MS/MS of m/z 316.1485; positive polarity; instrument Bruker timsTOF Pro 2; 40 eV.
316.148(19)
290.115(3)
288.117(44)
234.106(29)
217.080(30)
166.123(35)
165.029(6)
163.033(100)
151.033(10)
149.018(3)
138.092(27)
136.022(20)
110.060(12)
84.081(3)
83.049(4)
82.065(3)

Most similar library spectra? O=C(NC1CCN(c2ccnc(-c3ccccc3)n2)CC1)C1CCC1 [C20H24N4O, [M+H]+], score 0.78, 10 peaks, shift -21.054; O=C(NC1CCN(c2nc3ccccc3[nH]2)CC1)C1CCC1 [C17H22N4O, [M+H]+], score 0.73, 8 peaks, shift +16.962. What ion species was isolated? [M+H]+. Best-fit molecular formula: C17H21N3OS. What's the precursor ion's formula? C17H22N3OS+. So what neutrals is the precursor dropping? C2H4 (ethylene) to 288.117. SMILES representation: O=C(NC1CCN(c2snc3ccccc23)CC1)C1CCC1. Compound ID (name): N-[1-(2,1-benzothiazol-3-yl)piperidin-4-yl]cyclobutanecarboxamide.
